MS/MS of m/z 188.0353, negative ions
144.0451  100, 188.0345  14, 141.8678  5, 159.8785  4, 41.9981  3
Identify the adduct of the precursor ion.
[M-H]-
What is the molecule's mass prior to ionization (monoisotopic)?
189.0426
Formula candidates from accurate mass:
C10H7NO3 (-0.1 ppm), C8H9F2NS (+1.1 ppm), C5H8ClN5O (+4.4 ppm), C5H10F3NOS (-5.0 ppm)
Elemental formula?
C10H7NO3
What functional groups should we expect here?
carboxylic acid, benzene ring
Give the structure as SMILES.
O=C(O)c1cccc(-c2cnco2)c1
Name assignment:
3-(1,3-oxazol-5-yl)benzoic Acid
MS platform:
Orbitrap ID-X
CE:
NCE 20/30/60 merged
